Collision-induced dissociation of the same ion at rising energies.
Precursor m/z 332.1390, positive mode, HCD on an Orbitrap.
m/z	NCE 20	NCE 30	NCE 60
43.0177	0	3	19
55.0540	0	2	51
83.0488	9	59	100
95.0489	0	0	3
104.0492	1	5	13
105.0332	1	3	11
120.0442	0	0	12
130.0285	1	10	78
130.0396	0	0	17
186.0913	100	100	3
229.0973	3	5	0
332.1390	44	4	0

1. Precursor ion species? [M+H]+
2. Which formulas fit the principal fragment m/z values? 186.0913 C12H12NO+; 130.0285 C8H4NO+; 120.0442 C7H6NO+; 105.0332 C7H5O+; 104.0492 C7H6N+; 43.0177 C2H3O+
3. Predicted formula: C20H17N3O2
4. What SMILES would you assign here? Cc1oc(-c2ccccc2)nc1CCNC(=O)c1cccc(C#N)c1
